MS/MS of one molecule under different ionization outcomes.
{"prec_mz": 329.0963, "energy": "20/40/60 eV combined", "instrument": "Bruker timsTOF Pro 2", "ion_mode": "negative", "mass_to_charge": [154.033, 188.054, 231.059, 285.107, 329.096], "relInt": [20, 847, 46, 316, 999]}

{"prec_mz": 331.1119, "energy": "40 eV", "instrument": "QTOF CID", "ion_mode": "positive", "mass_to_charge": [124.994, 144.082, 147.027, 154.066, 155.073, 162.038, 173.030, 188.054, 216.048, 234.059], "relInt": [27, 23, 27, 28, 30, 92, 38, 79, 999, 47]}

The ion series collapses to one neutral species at 330.1036 from 329.0963 as [M-H]-; 330.1046 from 331.1119 as [M+H]+.
Chemical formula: C17H18N2O3S
Peak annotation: from the [M+H]+ precursor, 216.048 C12H10NOS+, 188.054 C11H10NS+
Any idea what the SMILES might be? O=C(O)C1CCN(C(=O)c2csc(CCc3ccccc3)n2)C1
